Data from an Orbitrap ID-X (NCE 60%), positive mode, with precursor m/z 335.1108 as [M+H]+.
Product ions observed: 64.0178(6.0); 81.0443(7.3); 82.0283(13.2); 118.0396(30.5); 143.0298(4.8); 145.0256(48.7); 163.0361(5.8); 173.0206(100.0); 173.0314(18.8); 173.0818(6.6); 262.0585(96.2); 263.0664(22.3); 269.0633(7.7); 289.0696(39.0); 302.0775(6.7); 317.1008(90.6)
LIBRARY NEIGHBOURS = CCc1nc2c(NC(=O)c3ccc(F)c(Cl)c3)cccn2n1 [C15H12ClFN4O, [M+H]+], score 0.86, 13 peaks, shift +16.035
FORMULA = C16H13F3N4O
RDBE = 11
GROUPS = amide; benzene ring; pyridine; trifluoromethyl
SMILES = CCc1nc2c(NC(=O)c3ccc(C(F)(F)F)cc3)cccn2n1
NAME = N-{2-ETHYL-[1,2,4]TRIAZOLO[1,5-A]PYRIDIN-8-YL}-4-(TRIFLUOROMETHYL)BENZAMIDE
